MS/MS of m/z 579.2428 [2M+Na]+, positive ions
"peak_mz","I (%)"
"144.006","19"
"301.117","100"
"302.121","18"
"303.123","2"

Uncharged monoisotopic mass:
278.1267
Suggest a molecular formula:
C14H18N2O4
Precursor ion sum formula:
C28H36N4NaO8+
Fragment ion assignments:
301.117 C14H18N2NaO4+; 144.006 C6H3NNaO2+
Structure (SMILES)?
CCOC(=O)C1CCCN(C(=O)c2cccnc2O)C1
Instrument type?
Bruker timsTOF Pro 2
Energy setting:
stepped 20/40/60 eV
Collision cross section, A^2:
227.4
